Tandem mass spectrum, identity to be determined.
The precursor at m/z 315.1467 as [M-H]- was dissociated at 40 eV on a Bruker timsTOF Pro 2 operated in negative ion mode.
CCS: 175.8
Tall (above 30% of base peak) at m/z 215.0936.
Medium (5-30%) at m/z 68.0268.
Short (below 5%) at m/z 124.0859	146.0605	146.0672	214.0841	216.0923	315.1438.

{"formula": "C16H20N4O3", "smiles": "Cc1cc(C)c(C(=O)O)cc1NC(=O)c1ncn(C(C)(C)C)n1"}
